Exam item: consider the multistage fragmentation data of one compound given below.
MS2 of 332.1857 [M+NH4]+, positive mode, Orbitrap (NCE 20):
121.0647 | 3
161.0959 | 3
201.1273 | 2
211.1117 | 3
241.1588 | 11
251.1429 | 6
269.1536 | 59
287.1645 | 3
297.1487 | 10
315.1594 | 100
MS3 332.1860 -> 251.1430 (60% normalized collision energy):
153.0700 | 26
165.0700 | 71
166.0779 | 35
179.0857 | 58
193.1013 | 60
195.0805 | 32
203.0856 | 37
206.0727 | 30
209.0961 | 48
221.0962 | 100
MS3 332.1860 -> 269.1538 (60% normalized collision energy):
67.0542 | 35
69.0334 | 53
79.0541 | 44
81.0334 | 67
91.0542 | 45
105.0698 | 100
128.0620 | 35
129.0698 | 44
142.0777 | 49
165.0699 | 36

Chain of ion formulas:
C19H26NO4+ -(CH7NO3)-> C18H19O+
C19H26NO4+ -(CH5NO2)-> C18H21O2+
FORMULA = C19H22O4
CLASS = Diterpenoids
SMILES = CC1=CC(=O)CC2C1CCC(C)C21COC(c2ccoc2)C1=O
NAME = cis-Dehydrocrotonin
